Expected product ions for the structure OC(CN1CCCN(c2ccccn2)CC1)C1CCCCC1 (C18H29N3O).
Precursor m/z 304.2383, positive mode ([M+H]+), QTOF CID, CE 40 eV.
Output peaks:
    72.0817 : 12 (C4H10N+)
    78.0349 : 5 (C5H4N+)
    107.0611 : 48 (C6H7N2+)
    109.1018 : 4 (C8H13+)
    121.0766 : 7 (C7H9N2+)
    123.0924 : 4 (C7H11N2+)
    133.0767 : 6 (C8H9N2+)
    135.0923 : 100 (C8H11N2+)
    147.0925 : 7 (C9H11N2+)
    161.1080 : 6 (C10H13N2+)
    163.1237 : 5 (C10H15N2+)
    164.1442 : 3 (C11H18N+)
    166.1600 : 4 (C11H20N+)
    184.1705 : 6 (C11H22NO+)
Collision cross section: 174.7
